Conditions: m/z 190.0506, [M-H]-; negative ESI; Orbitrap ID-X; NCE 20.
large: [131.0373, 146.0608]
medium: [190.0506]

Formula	C10H9NO3
Smiles	COc1ccc2cc(C(=O)O)[nH]c2c1
